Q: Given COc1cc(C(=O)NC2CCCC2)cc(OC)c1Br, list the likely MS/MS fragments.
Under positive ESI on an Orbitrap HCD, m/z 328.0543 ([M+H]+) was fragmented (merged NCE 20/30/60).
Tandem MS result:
strong (>30%): 138.067 [C8H10O2+] 201.962 [C7H7BrO2+] 216.986 [C8H10BrO2+] 259.992 [C9H11BrNO3+] 328.054 [C14H19BrNO3+]
medium (5-30%): 69.070 [C5H9+] 108.057 [C7H8O+] 109.064 [C7H9O+] 171.952 [C6H5BrO+] 242.965 [C9H8BrO3+]
weak (<5%): 78.046 94.041 [C6H6O+] 95.049 [C6H7O+] 137.059 [C8H9O2+] 165.055 [C9H9O3+] 181.073 [C9H11NO3+] 232.981
